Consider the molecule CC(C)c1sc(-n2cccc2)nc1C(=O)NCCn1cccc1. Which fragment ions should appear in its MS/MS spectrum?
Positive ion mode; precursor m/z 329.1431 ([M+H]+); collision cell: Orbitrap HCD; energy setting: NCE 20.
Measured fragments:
30-100% at m/z 262.1008 [C13H16N3OS+]; 311.1327 [C17H19N4S+].
5-30% at m/z 126.0372 [C6H8NS+]; 329.1431 [C17H21N4OS+].
0-5% at m/z 191.0635 [C10H11N2S+].
